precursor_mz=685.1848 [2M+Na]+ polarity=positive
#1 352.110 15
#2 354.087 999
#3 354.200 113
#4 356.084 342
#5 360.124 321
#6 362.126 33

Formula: C18H18ClNO3
Instrument: Bruker timsTOF Pro 2
Collision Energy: 20/40/60 eV combined
Ccs: 263.5
